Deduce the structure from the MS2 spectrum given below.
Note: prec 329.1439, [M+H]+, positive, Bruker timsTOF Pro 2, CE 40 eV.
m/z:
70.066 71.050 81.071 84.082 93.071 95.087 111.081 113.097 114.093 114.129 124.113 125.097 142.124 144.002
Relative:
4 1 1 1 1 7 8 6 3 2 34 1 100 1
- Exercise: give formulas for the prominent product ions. 142.124 C8H16NO+, 124.113 C8H14N+, 113.097 C7H13O+, 111.081 C7H11O+, 95.087 C7H11+
- Looking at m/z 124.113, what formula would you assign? C8H14N+
- Proposed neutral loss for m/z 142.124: C8H7ClFNO
- Which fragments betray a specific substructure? 70.066 = pyrrolinium (proline/pyrrolidine immonium)
- Identify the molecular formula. C16H22ClFN2O2
- how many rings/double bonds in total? 6
- Structural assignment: CCC1(CO)CCCN1CCC(=O)Nc1ccc(Cl)cc1F
